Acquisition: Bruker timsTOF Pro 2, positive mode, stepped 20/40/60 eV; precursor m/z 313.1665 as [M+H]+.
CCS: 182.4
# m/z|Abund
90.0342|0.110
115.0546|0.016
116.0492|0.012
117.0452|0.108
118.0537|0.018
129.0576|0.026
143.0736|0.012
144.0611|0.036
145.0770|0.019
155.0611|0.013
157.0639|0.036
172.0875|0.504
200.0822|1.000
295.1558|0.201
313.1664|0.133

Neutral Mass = 312.1586
Precursor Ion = C17H21N4O2+
Fragments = 295.1558 C17H19N4O+, 200.0822 C11H10N3O+, 172.0875 C10H10N3+, 157.0639 C11H9O+, 90.0342 C6H4N+
Neutral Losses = H2O (water) to 295.1558
Formula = C17H20N4O2
Rdbe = 10
Groups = amide; alcohol; benzene ring; pyrrolidine
Smiles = CCc1nc(-c2ccc(C(=O)N3CC(O)C4(CC4)C3)cc2)n[nH]1
